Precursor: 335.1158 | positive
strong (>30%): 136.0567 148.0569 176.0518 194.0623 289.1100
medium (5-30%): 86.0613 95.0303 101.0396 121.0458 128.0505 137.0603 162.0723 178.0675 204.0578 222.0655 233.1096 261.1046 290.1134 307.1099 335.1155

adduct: [M+H]+
neutral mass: 334.1077
candidate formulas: C12H16F2N4O5 (-1.1 ppm), C10H25Cl2N4O2P (-2.1 ppm), C18H14F4N2 (-2.4 ppm), C15H15FN4O4 (+2.4 ppm), C15H16ClFN6 (-7.1 ppm); 80 CHNOPSFCl formulas within 10 ppm
formula: C15H15FN4O4
fragments: 289.1100 C14H14FN4O2+, 204.0578 C10H7FN3O+, 95.0303 C6H4F+, 86.0613 C4H8NO+
smiles: Cc1c(C(=O)N2CCOCC2C(=O)O)nnn1-c1ccc(F)cc1
instrument: Bruker timsTOF Pro 2
collision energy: 20/40/60 eV combined
ccs: 175.6
